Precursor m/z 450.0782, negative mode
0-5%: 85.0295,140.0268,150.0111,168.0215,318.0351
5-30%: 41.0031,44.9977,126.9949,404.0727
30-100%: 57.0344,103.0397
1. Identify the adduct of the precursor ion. [M+HCOO]-
2. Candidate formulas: C20H20ClNO4S (-0.4 ppm), C18H16FN3O5S (+1.3 ppm), C10H20F5N3O4S2 (-3.8 ppm), C21H15N3O4S (+4.1 ppm); 100 CHNOPSFCl formulas within 5 ppm
3. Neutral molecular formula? C20H20ClNO4S
4. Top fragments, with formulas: 404.0727 C20H19ClNO4S-; 168.0215 C8H7ClNO-; 126.9949 C6H4ClO-; 57.0344 C3H5O-; 41.0031 C2HO-
5. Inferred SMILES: CC(C)(Oc1ccc(Cl)cc1)C(=O)NCC(O)c1ccc(-c2ccsc2)o1
6. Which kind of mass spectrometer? Orbitrap ID-X, MSn scans merged into one pseudo-MS2
7. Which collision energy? NCE 15/20/40/60 merged
